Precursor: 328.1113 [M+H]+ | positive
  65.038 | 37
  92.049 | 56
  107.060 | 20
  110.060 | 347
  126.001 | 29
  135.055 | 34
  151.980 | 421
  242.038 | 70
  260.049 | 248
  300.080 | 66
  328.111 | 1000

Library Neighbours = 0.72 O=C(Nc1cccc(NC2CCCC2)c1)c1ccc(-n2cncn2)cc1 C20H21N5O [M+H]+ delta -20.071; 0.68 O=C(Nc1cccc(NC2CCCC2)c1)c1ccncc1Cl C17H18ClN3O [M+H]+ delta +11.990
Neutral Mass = 327.1041
Formula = C17H17N3O2S
Fragments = 300.080 C15H14N3O2S+, 260.049 C12H10N3O2S+, 242.038 C12H8N3OS+, 151.980 C6H2NO2S+, 92.049 C6H6N+
Smiles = O=c1c2sccc2n(CC2CCC2)c(=O)n1Cc1ccccn1
Instrument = Orbitrap ID-X
Collision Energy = NCE 20/45/60 merged
